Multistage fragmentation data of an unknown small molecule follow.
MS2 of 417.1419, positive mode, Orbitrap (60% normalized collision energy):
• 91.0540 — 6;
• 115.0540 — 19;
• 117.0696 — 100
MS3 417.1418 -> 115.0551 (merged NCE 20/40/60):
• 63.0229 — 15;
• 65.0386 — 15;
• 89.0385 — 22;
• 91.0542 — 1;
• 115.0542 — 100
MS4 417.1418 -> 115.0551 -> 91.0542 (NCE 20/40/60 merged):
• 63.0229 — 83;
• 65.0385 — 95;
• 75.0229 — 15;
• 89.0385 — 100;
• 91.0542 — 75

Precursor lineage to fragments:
C20H25N4O2S2+ -(C11H18N4O2S2)-> C9H7+ -(C2)-> C7H7+
Precursor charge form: [M+H]+. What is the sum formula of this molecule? C20H24N4O2S2. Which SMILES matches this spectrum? NS(=O)(=O)c1ccc(NC(=S)N2CCN(CC=Cc3ccccc3)CC2)cc1.
